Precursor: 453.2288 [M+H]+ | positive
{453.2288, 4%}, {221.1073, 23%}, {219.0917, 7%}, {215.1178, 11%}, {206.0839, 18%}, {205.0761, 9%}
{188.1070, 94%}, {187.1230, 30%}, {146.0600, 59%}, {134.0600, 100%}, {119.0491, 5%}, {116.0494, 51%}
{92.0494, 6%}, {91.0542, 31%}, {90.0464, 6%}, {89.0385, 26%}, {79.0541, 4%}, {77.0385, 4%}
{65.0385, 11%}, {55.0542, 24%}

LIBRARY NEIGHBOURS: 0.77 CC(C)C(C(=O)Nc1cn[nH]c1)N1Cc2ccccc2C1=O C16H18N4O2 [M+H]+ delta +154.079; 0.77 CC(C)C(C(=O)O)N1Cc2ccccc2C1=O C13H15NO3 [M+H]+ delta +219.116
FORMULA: C28H28N4O2
DIAGNOSTIC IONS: 91.0542 = benzyl/tropylium
SMILES: CC(C)C(C(=O)NC(Cc1ccccc1)c1nc2ccccc2[nH]1)N1Cc2ccccc2C1=O
INSTRUMENT: Orbitrap ID-X, MSn scans merged into one pseudo-MS2
COLLISION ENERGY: merged NCE 20/30/40/60
